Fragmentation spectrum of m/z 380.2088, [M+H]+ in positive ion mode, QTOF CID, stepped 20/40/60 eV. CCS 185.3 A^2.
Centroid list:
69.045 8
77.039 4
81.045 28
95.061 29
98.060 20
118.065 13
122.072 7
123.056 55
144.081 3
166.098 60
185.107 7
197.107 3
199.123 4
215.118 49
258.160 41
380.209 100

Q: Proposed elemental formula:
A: C21H25N5O2
Q: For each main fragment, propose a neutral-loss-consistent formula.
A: 258.160 C15H20N3O+, 215.118 C13H15N2O+, 166.098 C8H12N3O+, 123.056 C6H7N2O+, 95.061 C5H7N2+
Q: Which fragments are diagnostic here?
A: 77.039 = phenyl
Q: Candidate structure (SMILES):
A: Cc1nn(-c2ccccc2)c(C)c1C1COCCN1C(=O)CCc1ncc[nH]1
